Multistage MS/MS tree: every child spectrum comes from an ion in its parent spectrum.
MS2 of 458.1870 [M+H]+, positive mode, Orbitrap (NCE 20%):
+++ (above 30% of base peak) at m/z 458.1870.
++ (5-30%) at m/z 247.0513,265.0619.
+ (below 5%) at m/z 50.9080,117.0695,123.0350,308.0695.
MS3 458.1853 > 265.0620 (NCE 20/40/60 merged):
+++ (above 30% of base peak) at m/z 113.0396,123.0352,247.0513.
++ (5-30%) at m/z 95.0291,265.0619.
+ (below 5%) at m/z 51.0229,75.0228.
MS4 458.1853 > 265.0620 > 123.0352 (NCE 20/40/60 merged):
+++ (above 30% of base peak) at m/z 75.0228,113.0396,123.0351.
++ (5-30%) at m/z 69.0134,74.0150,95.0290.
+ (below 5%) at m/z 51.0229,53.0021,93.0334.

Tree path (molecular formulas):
C27H25FN3O3+ -(C12H16FN)-> C15H9N2O3+
Question: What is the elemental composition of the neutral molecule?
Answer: C27H24FN3O3
Question: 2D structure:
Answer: COc1cc(=O)n(-c2ccc(F)cc2)nc1C(=O)NCCC(c1ccccc1)c1ccccc1
